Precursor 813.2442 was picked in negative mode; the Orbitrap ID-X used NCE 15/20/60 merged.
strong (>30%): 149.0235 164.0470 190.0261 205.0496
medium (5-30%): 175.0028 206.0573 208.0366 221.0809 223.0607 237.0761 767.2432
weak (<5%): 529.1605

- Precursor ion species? [M+HCOO]-
- Elemental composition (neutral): C35H44O19
- Compound: Tenuifoliside C
- What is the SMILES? COc1cc(C=CC(=O)OCC2OC(OC3(CO)OC(CO)C(O)C3OC(=O)C=Cc3cc(OC)c(OC)c(OC)c3)C(O)C(O)C2O)cc(OC)c1O
- Producer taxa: Polygala tenuifolia, Polygala sibirica and 5 more
